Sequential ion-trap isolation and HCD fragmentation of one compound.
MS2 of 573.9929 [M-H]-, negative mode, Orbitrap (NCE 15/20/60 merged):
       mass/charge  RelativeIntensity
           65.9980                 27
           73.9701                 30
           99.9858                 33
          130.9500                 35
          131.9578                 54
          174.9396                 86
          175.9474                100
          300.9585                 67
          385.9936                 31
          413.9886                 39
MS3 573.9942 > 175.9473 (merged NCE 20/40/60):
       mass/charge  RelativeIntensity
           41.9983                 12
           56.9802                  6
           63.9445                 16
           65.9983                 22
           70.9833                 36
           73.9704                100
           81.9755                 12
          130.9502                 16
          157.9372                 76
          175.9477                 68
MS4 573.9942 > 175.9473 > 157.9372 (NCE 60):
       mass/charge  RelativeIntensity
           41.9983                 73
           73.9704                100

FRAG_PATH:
C17H16N7O8S4- -(C13H14N6O5S2)-> C4H2NO3S2- -(H2O)-> C4NO2S2-
1. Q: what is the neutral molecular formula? C17H17N7O8S4
2. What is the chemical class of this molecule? Beta lactams
3. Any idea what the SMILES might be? O(C)C1(NC(=O)C2SC(=C(C(N)=O)C(=O)O)S2)C(=O)N2C(C(=O)O)=C(CSc3nnnn3C)CSC21
4. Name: cefotetan
